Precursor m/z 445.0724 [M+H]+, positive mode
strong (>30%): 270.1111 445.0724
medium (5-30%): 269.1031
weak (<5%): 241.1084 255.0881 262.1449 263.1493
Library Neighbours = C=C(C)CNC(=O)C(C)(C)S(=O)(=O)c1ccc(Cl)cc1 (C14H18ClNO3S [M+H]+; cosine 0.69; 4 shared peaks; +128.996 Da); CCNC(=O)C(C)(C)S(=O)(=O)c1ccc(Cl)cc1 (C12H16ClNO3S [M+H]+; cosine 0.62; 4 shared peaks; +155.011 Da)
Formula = C20H17ClN4O4S
Fragments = 269.1031 C14H13N4O2+
Smiles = c1cc(OC)nn2cc(-c3ccc(OC)c(NS(=O)(=O)c4ccccc4Cl)c3)nc12
Instrument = Orbitrap ID-X
Collision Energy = 20% (normalized)
